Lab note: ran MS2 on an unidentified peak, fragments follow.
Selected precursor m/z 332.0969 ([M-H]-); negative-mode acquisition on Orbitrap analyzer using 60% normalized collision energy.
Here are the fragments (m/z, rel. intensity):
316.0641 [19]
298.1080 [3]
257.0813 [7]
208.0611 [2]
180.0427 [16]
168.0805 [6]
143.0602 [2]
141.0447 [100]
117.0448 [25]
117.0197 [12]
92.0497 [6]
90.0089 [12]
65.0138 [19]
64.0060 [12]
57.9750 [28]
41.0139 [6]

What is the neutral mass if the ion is [M-H]-? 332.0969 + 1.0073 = 333.1042 Da.
5 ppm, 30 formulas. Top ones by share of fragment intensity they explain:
C15H13F2N5O2 +1.3 ppm, 79%
C18H15N5S -1.9 ppm, 100%
C12H14F3N5O3 -2.1 ppm, 80%
C10H14ClF2N9 +3.9 ppm, 79%
C18H12FN5O +4.8 ppm, 82%
Fragment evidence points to C18H15N5S; deviation -1.9 ppm, 14 rings plus double bonds.
Sub-formulas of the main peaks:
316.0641 C17H10N5S-, loss of CH4
92.0497 C6H6N-, loss of C12H8N4S
Substructures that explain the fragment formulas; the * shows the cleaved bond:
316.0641 *Sc1nc(Nc2ccccc2)c2cnn(-c3ccccc3)c2n1
92.0497 *Nc1ccccc1
The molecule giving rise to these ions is CSc1nc(Nc2ccccc2)c2cnn(-c3ccccc3)c2n1 (C18H15N5S).
